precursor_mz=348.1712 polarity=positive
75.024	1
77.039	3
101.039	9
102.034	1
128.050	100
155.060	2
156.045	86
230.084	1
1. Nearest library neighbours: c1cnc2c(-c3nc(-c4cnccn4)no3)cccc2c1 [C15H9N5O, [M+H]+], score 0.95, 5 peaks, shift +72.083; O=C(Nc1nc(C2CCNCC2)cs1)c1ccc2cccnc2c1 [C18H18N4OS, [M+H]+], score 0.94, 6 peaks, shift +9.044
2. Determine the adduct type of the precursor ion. [M+H]+
3. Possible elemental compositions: C21H21N3O2 (+1.6 ppm), C17H27ClFNO3 (-7.0 ppm), C10H21N9O5 (-7.6 ppm), C18H25N3O2S (-8.1 ppm), C12H24F3N3O5 (-8.3 ppm); 51 CHNOPSFCl formulas within 10 ppm
4. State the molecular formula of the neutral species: C21H21N3O2
5. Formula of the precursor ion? C21H22N3O2+
6. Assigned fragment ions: 156.045 C10H6NO+; 128.050 C9H6N+
7. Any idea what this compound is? N-[4-(diethylcarbamoyl)phenyl]quinoline-8-carboxamide
8. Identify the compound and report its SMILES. c1(C(=O)Nc2ccc(C(=O)N(CC)CC)cc2)cccc2cccnc12
9. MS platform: Bruker timsTOF Pro 2
10. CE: 60 eV
11. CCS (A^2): 188.7
